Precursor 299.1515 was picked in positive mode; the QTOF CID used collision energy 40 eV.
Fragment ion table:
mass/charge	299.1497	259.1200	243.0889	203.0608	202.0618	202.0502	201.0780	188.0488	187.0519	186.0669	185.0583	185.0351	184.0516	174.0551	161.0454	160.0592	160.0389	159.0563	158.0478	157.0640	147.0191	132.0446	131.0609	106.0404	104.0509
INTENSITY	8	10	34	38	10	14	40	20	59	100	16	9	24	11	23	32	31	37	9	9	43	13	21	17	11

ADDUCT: [M+H]+
PRECURSOR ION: C16H19N4O2+
NEUTRAL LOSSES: C4H8 (butene) to 243.0889
FORMULA: C16H18N4O2
SMILES: C(C)(C)(C)Cc1nnc(-c2cnc3onc(C4CC4)c3c2)o1
